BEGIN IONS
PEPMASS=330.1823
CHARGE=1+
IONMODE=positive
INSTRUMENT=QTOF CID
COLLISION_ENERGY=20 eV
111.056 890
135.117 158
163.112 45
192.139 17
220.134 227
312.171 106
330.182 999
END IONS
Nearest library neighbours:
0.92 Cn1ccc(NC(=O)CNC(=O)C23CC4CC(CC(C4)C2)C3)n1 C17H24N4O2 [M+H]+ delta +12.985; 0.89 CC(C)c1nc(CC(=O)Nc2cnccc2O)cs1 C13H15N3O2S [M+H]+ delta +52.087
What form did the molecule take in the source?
[M+H]+
What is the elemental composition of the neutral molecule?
C18H23N3O3
Determine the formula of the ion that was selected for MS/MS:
C18H24N3O3+
Which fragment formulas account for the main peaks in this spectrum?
220.134 C13H18NO2+, 135.117 C10H15+, 111.056 C5H7N2O+
Interpret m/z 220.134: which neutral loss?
C5H6N2O
What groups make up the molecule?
amide, pyridine
Putative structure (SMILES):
O=C(CNC(=O)C12CC3CC(CC(C3)C1)C2)Nc1ncccc1O
Library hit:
2-[(adamantan-1-yl)formamido]-N-(3-hydroxypyridin-2-yl)acetamide
